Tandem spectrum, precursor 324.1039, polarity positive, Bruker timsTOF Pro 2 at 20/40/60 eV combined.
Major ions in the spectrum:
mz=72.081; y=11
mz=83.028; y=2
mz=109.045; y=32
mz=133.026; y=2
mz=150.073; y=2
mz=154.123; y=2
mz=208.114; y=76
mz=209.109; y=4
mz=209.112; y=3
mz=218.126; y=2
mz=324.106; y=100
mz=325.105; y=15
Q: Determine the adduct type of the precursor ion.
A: [M+Na]+
Q: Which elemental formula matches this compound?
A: C14H20FNO3S
Q: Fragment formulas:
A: 208.114 C12H15FNO+; 109.045 C7H6F+; 72.081 C4H10N+
Q: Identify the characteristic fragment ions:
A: 109.045 = fluorobenzyl
Q: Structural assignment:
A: CCS(=O)(=O)CC(C)N(C)C(=O)Cc1ccccc1F
